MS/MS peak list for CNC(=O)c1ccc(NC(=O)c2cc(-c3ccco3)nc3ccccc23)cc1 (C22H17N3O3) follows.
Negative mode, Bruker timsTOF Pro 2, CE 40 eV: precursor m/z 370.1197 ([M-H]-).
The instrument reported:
118.0301 : 66
166.0670 : 10
175.0523 : 29
194.0617 : 100
CCS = 198.8
